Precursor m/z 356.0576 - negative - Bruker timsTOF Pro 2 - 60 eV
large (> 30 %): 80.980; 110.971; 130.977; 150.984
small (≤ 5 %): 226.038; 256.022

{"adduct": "[M-H]-", "neutral_mass": "357.0646", "candidate_formulas": "C15H17Cl2N3O3 (+0.5 ppm), C16H14F3NO3S (+0.6 ppm), C12H13F2N7S2 (+1.9 ppm), C14H8FN7O4 (+7.6 ppm), C9H15ClF2N7O2P (-9.1 ppm); 124 CHNOPSFCl formulas within 10 ppm", "formula": "C16H14F3NO3S", "smiles": "CC(CNC(=O)c1cscc1C(F)(F)F)(C(=O)O)c1ccccc1"}
